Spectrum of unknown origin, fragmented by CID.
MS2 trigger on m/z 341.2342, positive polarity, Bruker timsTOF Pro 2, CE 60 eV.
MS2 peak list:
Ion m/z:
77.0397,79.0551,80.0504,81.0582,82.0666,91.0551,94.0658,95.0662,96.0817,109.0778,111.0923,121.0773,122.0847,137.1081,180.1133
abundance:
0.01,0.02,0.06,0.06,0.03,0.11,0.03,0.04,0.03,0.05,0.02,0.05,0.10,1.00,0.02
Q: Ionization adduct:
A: [M+H]+
Q: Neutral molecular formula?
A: C20H28N4O
Q: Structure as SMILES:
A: C1C(CNC(=O)NCCc2c(C)nn(C)c2C)CC1c1ccccc1
Q: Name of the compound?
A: 3-[(3-phenylcyclobutyl)methyl]-1-[2-(1,3,5-trimethyl-1H-pyrazol-4-yl)ethyl]urea
